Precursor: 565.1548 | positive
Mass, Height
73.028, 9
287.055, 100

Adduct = [M+H]+
Neutral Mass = 564.1479
Candidate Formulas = C26H28O14 (-0.7 ppm), C18H35Cl2F4N4O3PS (-1.0 ppm), C23H29FO15 (-2.7 ppm), C25H32ClF3N2O3S2 (-3.5 ppm), C22H24N6O12 (+4.1 ppm); 387 CHNOPSFCl formulas within 5 ppm
Formula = C26H28O14
Np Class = Shikimates and Phenylpropanoids / Flavonoids
Smiles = CC1OC(Oc2cc(O)c3c(=O)c(OC4OCC(O)C(O)C4O)c(-c4ccc(O)cc4)oc3c2)C(O)C(O)C1O
Name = Kaenpferol 3-xyloside 7-rhamnoside
Main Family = Fabaceae
Instrument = Orbitrap ID-X
Collision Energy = NCE 60
